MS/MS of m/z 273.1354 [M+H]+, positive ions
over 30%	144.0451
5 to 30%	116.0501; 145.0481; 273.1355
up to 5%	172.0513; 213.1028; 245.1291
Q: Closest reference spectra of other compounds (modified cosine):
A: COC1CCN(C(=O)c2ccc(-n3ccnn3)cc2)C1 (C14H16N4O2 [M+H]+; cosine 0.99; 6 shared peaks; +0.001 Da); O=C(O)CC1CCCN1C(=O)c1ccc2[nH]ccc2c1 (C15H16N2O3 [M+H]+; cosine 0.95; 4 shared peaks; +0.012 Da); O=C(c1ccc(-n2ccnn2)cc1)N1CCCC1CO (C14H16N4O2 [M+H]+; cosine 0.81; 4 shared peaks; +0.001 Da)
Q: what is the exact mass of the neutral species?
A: 272.1273
Q: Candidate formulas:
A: C8H22Cl2N6 (-0.6 ppm), C14H16N4O2 (+2.9 ppm), C10H21FO7 (+3.6 ppm), C9H22FN2O4P (-7.3 ppm); 19 CHNOPSFCl formulas within 10 ppm
Q: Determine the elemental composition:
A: C14H16N4O2
Q: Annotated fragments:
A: 144.0451 C9H6NO+, 116.0501 C8H6N+
Q: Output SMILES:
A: COC1CCN(C(=O)c2cccc(-n3ccnn3)c2)C1
Q: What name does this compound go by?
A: 1-{3-[(3R)-3-methoxypyrrolidine-1-carbonyl]phenyl}-1H-1,2,3-triazole
Q: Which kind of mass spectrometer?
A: Bruker timsTOF Pro 2
Q: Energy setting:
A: 20 eV
Q: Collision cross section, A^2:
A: 166.7
